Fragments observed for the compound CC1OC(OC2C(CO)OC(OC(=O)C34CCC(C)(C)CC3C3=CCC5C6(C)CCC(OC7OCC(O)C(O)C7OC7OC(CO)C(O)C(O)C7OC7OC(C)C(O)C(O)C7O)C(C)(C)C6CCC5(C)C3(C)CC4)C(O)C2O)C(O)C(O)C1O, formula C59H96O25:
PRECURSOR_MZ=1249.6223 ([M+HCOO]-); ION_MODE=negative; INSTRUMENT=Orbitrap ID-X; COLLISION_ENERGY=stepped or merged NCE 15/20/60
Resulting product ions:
- 71.0135 (25)
- 73.0291 (24)
- 101.0241 (54)
- 125.0238 (23)
- 161.0452 (60)
- 163.0607 (26)
- 247.0809 (27)
- 469.1552 (100)
